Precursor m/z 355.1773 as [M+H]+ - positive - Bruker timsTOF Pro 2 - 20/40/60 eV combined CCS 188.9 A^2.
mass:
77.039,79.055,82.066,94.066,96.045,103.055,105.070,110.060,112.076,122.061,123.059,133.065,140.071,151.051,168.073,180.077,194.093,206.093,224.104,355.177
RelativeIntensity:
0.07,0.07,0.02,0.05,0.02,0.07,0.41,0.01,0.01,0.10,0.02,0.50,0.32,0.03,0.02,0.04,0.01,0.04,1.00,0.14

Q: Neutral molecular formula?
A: C19H22N4O3
Q: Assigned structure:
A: Cc1ccc(C)c(C(=O)N2CC(N3CC(c4nc(C)no4)CC3=O)C2)c1
